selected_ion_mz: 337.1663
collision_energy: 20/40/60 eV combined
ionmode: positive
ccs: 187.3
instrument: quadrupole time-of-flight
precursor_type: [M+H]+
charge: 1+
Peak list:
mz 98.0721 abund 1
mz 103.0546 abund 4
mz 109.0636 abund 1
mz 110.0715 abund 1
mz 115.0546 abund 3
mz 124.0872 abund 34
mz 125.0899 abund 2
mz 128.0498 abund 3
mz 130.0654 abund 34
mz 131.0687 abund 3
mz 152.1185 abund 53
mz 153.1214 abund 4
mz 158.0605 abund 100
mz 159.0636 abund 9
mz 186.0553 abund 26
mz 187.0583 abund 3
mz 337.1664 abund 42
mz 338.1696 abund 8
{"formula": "C19H20N4O2", "smiles": "c1c(CC(=O)Nc2cc(C3CCC3)nn2C)c(=O)[nH]c2ccccc12"}
